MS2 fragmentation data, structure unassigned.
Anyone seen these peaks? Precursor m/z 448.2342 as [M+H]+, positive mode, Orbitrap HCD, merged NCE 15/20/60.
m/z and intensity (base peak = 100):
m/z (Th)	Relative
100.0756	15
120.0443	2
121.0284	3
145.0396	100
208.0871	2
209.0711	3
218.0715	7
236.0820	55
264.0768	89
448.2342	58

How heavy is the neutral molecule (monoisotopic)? 447.2270
Any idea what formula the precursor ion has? C25H30N5O3+
Give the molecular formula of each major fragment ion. 264.0768 C15H10N3O2+, 236.0820 C14H10N3O+, 218.0715 C14H8N3+, 209.0711 C13H9N2O+, 145.0396 C8H5N2O+, 100.0756 C5H10NO+
Assign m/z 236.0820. C14H10N3O+
Proposed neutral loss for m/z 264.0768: C10H20N2O
Peaks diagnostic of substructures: 100.0756 = methylene-morpholinium
From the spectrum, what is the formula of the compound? C25H29N5O3
Rings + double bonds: 14
What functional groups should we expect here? amide; tertiary amine; benzene ring; piperidine; morpholine; imidazole
Molecular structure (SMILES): O=C(Nc1cccc(C(=O)N2CCCC(CN3CCOCC3)C2)c1)c1ccc2nc[nH]c2c1
